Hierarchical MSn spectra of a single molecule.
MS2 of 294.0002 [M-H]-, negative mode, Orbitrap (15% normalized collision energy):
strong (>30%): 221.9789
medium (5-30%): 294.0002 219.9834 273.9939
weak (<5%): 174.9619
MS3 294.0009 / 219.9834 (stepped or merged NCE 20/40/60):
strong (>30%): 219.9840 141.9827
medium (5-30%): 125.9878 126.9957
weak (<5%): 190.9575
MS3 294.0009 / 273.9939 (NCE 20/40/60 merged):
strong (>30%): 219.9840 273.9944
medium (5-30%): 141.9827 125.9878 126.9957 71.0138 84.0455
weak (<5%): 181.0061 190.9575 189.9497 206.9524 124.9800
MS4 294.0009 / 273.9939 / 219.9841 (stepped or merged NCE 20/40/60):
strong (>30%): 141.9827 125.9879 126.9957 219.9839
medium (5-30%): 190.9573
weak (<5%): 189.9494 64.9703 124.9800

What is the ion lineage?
C10H10ClFNO4S-, minus FH gives C10H9ClNO4S-
1. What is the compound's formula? C10H11ClFNO4S
2. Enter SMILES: O=S(=O)(c1ccc(Cl)cc1F)N(C)CCC(=O)O
